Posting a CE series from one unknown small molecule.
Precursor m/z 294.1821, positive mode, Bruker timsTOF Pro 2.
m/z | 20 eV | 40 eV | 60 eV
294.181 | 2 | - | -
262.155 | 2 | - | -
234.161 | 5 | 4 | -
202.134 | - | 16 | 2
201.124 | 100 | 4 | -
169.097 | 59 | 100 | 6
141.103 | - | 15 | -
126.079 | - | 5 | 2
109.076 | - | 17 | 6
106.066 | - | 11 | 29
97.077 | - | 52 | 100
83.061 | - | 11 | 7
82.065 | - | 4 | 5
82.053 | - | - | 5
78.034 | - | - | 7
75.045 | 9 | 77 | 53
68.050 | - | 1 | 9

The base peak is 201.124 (C9H17N2O3+) when the collision energy is low and 97.077 (C5H9N2+) when it is high.
Q: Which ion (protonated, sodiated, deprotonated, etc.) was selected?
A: [M+H]+
Q: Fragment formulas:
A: 202.134 C12H16N3+; 201.124 C9H17N2O3+; 169.097 C8H13N2O2+; 141.103 C7H13N2O+; 109.076 C6H9N2+; 106.066 C7H8N+; 97.077 C5H9N2+; 83.061 C4H7N2+
Q: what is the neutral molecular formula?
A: C15H23N3O3
Q: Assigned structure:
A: COC(OC)C(=O)N1CCN(CCc2ccncc2)CC1
